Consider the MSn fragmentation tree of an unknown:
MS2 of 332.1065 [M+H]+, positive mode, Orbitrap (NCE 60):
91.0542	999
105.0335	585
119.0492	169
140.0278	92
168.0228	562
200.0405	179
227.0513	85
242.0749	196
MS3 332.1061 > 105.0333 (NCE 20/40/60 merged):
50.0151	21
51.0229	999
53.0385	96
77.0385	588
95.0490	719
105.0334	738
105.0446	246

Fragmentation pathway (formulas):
C16H18N3O3S+ -(C9H13N3O2S)-> C7H5O+
So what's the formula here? C16H17N3O3S. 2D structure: CCOC(=O)c1cnc(SC)nc1NCC(=O)c1ccccc1.
